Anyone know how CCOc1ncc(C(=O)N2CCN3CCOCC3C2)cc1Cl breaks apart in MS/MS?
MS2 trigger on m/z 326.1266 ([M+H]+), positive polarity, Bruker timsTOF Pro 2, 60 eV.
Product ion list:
intense, > 30 %: m/z 72.9841,127.9903 [C5H3ClNO+],155.9854 [C6H3ClNO2+]
moderate, 5–30 %: m/z 99.9950 [C4H3ClN+]
faint, ≤ 5 %: m/z 92.9973,100.9790
